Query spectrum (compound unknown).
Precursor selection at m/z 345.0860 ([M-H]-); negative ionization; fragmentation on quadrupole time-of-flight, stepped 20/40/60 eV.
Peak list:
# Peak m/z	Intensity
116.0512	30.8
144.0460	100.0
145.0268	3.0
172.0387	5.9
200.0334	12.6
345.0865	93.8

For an [M-H]- ion, the uncharged species has mass 345.0860 + 1.0073 = 346.0933 Da.
Of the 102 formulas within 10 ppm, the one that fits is C18H13F3N2O2 (+1.1 ppm, RDBE 12).
Annotated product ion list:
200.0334 C9H5F3NO-, loss of C9H7NO
172.0387 C8H5F3N-, loss of C10H7NO2
145.0268 C7H4F3-, loss of C11H8N2O2
144.0460 C9H6NO-, loss of C9H6F3NO
This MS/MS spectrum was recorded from O=C(NCc1cccc(C(F)(F)F)c1)c1cc(=O)[nH]c2ccccc12, which has the formula C18H13F3N2O2.
